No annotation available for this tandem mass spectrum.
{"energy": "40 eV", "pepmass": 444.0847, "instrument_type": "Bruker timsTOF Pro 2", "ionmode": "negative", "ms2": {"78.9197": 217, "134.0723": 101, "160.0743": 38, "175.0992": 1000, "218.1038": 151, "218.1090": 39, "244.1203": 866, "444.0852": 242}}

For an [M-H]- ion, the uncharged species has mass 444.0847 + 1.0073 = 445.0920 Da.
The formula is C20H21BrFN5O (+1.4 ppm, RDBE 12).
Going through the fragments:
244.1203 C12H14N5O-, loss of C8H6BrF
218.1038 C10H12N5O-, loss of C10H8BrF
175.0992 C9H11N4-, loss of C11H9BrFNO
134.0723 C7H8N3-, loss of C13H12BrFN2O
78.9197 Br-, loss of C20H20FN5O; bromide
Parts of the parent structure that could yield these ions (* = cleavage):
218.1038 *NC(=O)c1cc(-c2c(C)nn(C)c2C)n[nH]1
175.0992 *c1cc(-c2c(C)nn(C)c2C)n[nH]1
Formula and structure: C20H21BrFN5O; Cc1nn(C)c(C)c1-c1cc(C(=O)NC2CC(c3ccc(F)c(Br)c3)C2)[nH]n1
